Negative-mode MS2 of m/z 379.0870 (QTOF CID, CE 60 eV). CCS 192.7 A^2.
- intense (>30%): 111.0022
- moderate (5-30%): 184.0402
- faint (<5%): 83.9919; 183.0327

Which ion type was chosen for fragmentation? [M-H]-
Possible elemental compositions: C19H16N4O3S (-0.1 ppm), C11H18ClFN8O2S (-0.8 ppm), C8H17Cl2F3N10 (-6.3 ppm); 166 CHNOPSFCl formulas within 10 ppm
Which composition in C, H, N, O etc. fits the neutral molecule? C19H16N4O3S
Product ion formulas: 111.0022 C4H3N2S-
Write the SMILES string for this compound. Cc1noc(C)c1NC(=O)c1oc2ccccc2c1CSc1ncccn1
